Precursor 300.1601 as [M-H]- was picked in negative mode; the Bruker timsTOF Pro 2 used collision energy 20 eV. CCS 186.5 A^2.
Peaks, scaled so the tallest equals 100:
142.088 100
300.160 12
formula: C18H23NO3
rdbe: 8
smiles: CC1CCC(C(=O)O)CN1C(=O)Cc1ccc2c(c1)CCC2
